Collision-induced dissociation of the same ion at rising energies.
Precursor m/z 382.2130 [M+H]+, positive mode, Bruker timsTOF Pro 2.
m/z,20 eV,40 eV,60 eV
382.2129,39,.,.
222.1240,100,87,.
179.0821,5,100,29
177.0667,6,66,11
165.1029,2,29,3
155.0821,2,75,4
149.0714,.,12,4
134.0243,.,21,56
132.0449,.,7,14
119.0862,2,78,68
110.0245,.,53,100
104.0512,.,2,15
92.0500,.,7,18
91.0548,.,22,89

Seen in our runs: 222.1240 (C11H16N3O2+) tops the low-energy scan, 110.0245 (C5H4NO2+) tops the high-energy scan.
- Assign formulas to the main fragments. 222.1240 C11H16N3O2+; 179.0821 C9H11N2O2+; 177.0667 C9H9N2O2+; 165.1029 C9H13N2O+; 155.0821 C7H11N2O2+; 149.0714 C8H9N2O+; 134.0243 C7H4NO2+; 132.0449 C8H6NO+
- Top-ranked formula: C22H27N3O3
- SMILES: CN(C)C(=O)c1ncoc1C1C2CC1N(C(=O)CC(C)(C)c1ccccc1)C2
- So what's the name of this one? N,N-dimethyl-5-[2-(3-methyl-3-phenylbutanoyl)-2-azabicyclo[2.1.1]hexan-5-yl]-1,3-oxazole-4-carboxamide
